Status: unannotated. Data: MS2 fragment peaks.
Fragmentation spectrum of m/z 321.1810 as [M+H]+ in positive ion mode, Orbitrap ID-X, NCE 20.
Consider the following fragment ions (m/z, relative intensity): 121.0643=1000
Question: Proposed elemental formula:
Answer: C17H24N2O4
Question: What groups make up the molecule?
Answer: amide, methoxy, benzene ring, pyrrolidine
Question: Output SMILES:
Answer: COc1ccc(COCC(=O)N2CCCC2C(=O)N(C)C)cc1
